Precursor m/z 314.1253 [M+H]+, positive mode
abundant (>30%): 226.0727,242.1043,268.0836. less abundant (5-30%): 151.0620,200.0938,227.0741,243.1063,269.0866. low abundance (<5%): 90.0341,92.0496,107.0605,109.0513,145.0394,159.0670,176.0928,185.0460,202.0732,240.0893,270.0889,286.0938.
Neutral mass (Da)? 313.1175
Formula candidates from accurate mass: C8H21ClN7O2P (-0.8 ppm), C9H21Cl2N7O (-1.4 ppm), C15H15N5O3 (+1.7 ppm), C13H12FN9 (-6.2 ppm); 37 CHNOPSFCl formulas within 10 ppm
Q: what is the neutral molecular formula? C15H15N5O3
Which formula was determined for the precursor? C15H16N5O3+
Major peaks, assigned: 268.0836 C13H10N5O2+; 242.1043 C12H12N5O+; 226.0727 C11H8N5O+
Proposed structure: CCOC(=O)Nc1ccc(Oc2cc(C)nc3ncnn23)cc1
Identify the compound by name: ethyl N-[4-({5-methyl-[1,2,4]triazolo[1,5-a]pyrimidin-7-yl}oxy)phenyl]carbamate
Which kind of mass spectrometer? Bruker timsTOF Pro 2
Which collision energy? 40 eV
CCS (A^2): 181.1
